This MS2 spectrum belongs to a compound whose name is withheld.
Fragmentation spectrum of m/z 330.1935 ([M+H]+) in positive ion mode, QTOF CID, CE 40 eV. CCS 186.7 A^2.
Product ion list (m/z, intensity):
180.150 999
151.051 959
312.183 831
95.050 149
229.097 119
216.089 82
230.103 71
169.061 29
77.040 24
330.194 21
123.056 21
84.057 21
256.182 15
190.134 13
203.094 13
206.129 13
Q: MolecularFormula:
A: C17H23N5O2
Q: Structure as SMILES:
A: Cc1n[nH]c(=O)c(C(=O)Nc2cc(CC3CCCCC3)n[nH]2)c1C
